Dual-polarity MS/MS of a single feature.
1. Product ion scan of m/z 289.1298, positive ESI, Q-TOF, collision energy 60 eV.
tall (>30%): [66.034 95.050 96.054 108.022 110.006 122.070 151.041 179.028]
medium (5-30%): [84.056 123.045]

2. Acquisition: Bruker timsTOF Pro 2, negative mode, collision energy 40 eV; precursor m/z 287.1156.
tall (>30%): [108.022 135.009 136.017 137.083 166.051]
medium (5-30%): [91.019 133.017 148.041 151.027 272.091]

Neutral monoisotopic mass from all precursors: 288.1225 from 289.1298 as [M+H]+; 288.1229 from 287.1156 as [M-H]-.
Empirical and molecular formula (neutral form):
C14H16N4O3
Q: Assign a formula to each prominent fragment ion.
from the [M-H]- precursor, 272.091 C13H12N4O3-, 166.051 C8H8NO3-, 148.041 C8H6NO2-, 137.083 C6H9N4-, 135.009 C7H3O3-
Connectivity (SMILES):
COc1ccc(C(=O)NC2CCc3ncnn3C2)c(O)c1
Proper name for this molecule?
2-hydroxy-4-methoxy-N-{5H,6H,7H,8H-[1,2,4]triazolo[1,5-a]pyridin-6-yl}benzamide
